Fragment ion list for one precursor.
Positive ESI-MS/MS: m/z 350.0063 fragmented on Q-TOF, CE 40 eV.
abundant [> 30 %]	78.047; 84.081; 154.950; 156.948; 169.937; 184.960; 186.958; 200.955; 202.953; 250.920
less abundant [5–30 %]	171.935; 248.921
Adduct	[M+H]+
Neutral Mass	348.9983
Precursor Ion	C12H17BrNO4S+
Fragments	184.960 C7H6BrO+, 84.081 C5H10N+, 78.047 C6H6+
Formula	C12H16BrNO4S
Rdbe	5
Groups	methoxy, sulfonamide, benzene ring, aryl bromide
Smiles	COc1ccc(S(=O)(=O)NCC2CCCO2)cc1Br
Name	3-bromo-4-methoxy-N-[(oxolan-2-yl)methyl]benzene-1-sulfonamide
